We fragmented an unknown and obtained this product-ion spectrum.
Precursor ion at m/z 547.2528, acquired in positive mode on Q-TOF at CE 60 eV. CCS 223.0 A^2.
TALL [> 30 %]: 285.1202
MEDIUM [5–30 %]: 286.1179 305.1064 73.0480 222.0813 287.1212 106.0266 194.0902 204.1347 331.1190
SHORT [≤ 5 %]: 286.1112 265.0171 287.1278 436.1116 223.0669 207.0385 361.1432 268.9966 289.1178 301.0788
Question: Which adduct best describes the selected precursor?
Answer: [2M+Na]+
Question: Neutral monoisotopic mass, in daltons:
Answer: 262.1317
Question: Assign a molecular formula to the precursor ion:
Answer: C28H36N4NaO6+
Question: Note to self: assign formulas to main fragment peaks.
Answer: 285.1202 C14H18N2NaO3+; 106.0266 C4H5NNaO+
Question: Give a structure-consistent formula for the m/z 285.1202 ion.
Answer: C14H18N2NaO3+
Question: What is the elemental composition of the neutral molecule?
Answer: C14H18N2O3
Question: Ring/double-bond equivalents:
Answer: 7
Question: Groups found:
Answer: carboxylic acid, amide, pyridine, piperidine
Question: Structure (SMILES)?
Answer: O=C(O)CCC1CCCN(C(=O)c2cccnc2)C1
Question: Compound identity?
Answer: 3-[1-(pyridine-3-carbonyl)piperidin-3-yl]propanoic acid
